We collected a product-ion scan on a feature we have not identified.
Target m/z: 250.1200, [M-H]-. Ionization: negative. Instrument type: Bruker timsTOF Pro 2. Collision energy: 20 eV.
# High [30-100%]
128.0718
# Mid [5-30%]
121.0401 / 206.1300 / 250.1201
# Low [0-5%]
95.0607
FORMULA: C12H17N3O3
SMILES: Cc1ccnn1CC(=O)N1CCCC1(C)C(=O)O
